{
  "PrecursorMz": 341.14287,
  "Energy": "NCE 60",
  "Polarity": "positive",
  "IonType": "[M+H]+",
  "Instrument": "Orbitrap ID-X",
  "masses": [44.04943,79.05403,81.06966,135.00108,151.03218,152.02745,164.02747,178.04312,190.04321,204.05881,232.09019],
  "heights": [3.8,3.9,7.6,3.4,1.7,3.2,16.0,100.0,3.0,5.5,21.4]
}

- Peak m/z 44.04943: C2H6N+
- Elemental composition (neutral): C18H20N4OS
- What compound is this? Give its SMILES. Cc1cccc(OCC2CCCN(c3ncnc4ccsc34)C2)n1
